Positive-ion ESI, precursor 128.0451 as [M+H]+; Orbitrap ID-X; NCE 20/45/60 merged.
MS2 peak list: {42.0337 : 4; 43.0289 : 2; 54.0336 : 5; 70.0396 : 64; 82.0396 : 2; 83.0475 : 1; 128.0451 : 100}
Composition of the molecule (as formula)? C4H5N3O2
What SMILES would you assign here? O=C(O)Cn1ccnn1
